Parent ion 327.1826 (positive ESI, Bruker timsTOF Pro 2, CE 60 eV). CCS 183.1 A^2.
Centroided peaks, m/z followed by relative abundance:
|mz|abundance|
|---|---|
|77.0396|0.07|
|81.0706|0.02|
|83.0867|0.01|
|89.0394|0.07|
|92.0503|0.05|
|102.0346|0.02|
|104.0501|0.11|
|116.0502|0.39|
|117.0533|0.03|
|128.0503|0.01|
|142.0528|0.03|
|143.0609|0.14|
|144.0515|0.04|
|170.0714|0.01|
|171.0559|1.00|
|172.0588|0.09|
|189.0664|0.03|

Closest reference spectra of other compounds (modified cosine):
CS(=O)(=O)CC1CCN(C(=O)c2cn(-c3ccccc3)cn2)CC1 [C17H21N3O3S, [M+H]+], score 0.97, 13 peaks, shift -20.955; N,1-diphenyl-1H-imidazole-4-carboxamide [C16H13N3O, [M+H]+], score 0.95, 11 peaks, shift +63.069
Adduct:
[M+H]+
Possible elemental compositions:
C12H28Cl2N6 (+0.2 ppm), C11H22N10S (+1.1 ppm), C18H22N4O2 (+3.2 ppm), C15H28F2O3S (+8.0 ppm); 32 CHNOPSFCl formulas within 10 ppm
Elemental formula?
C18H22N4O2
Compound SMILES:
CNC(=O)C1CCC(NC(=O)c2cn(-c3ccccc3)cn2)CC1
